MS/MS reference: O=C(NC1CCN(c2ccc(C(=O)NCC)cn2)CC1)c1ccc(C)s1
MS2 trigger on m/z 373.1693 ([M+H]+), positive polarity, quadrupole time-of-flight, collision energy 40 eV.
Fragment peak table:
TALL (30-100%): 125.0061 [C6H5OS+] 178.0979 [C9H12N3O+]
MEDIUM (5-30%): 204.1138 [C11H14N3O+] 232.1449 [C13H18N3O+] 328.1122 [C17H18N3O2S+]
SHORT (0-5%): 133.0403 [C7H5N2O+]
CCS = 196.9
